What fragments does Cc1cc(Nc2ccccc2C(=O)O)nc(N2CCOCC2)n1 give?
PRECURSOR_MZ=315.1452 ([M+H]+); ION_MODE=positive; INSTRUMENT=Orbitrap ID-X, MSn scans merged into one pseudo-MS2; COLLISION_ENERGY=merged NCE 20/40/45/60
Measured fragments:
89.0385 29 C7H5+
144.0444 27
185.0710 14
212.0818 36 C12H10N3O+
253.1082 44 C14H13N4O+
256.1079 43 C14H14N3O2+
297.1347 59 C16H17N4O2+
315.1448 100 C16H19N4O3+
